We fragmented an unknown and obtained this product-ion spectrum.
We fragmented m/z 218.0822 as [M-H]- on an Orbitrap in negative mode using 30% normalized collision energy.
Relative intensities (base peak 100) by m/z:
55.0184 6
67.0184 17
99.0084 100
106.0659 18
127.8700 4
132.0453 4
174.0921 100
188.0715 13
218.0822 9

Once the [M-H]- adduct is accounted for, M = 218.0822 + 1.0073 = 219.0895 Da.
Formula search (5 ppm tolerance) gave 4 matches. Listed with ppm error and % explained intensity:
C12H13NO3 -0.3 ppm, 90%
C10H15F2NS +0.7 ppm, 45%
C7H14ClN5O +3.6 ppm, 7%
Note: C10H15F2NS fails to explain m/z 174.0921, but C12H13NO3 accounts for it as C11H12NO-.
The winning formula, C12H13NO3, shows a -0.3 ppm deviation and RDBE 7.
Given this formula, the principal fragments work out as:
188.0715 C11H10NO2-, loss of formaldehyde (CH2O)
174.0921 C11H12NO-, loss of carbon dioxide (CO2)
132.0453 C8H6NO-, loss of C4H6O2
106.0659 C7H8N-, loss of C5H4O3
99.0084 C4H3O3-, loss of C8H9N
67.0184 C4H3O-, loss of C8H9NO2
55.0184 C3H3O-, loss of C9H9NO2
Fragment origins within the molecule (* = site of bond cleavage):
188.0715 *C(=O)C1CC(=O)N(c2ccccc2*)C1
174.0921 *C1CC(=O)N(c2ccccc2C)C1
132.0453 *C(=O)N(*)c1ccccc1C
106.0659 *N(*)c1ccccc1C
With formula C12H13NO3, the structure that explains the spectrum is Cc1ccccc1N1CC(C(=O)O)CC1=O.
